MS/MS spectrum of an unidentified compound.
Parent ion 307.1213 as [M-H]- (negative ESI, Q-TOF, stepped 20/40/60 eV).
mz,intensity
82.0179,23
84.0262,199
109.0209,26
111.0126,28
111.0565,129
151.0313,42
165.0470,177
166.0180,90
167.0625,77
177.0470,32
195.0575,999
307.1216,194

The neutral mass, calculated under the [M-H]- assumption, is 307.1213 + 1.0073 = 308.1286 Da.
35 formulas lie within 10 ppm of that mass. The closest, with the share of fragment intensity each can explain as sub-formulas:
C14H17FN4O3 +0.3 ppm, 100%
C8H18FN8O2P +3.7 ppm, 100%
C9H20N6O4S +6.2 ppm, 89%
C10H13FN10O +9.1 ppm, 100%
Spectrum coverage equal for C14H17FN4O3 and C10H13FN10O. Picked C14H17FN4O3, +0.3 ppm, RDBE 8.
Which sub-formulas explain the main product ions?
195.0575 C9H8FN2O2-, loss of C5H8N2O
166.0180 C7H3FN2O2-, loss of C7H13N2O
165.0470 C8H6FN2O-, loss of C6H10N2O2
111.0565 C5H7N2O-, loss of C9H9FN2O2
84.0262 C4H3FN-, loss of C10H13N3O3
Candidate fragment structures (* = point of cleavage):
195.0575 *C1COCC1NC(=O)c1cc(F)c[nH]1
111.0565 *Oc1cnn(CC)c1
84.0262 *c1cc(F)c[nH]1
This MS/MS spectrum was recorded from c1c(F)c[nH]c1C(=O)NC1COCC1Oc1cnn(CC)c1, which has the formula C14H17FN4O3.
